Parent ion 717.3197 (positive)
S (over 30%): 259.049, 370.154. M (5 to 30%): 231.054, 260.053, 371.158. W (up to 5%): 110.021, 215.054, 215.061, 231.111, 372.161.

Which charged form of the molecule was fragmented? [2M+Na]+. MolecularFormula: C18H22FN3O3. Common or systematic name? 4-{5-azaspiro[2.5]octan-5-yl}-3-[(2-fluorophenyl)formamido]-4-oxobutanamide. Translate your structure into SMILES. NC(=O)CC(NC(=O)c1ccccc1F)C(=O)N1CCCC2(CC2)C1. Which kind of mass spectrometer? Bruker timsTOF Pro 2. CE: 60 eV. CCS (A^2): 260.3.
